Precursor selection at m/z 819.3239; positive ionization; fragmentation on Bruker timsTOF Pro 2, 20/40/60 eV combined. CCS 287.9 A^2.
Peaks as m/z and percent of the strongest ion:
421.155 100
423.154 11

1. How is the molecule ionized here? [2M+Na]+
2. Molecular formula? C22H26N2O3S
3. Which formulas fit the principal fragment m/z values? 421.155 C22H26N2NaO3S+
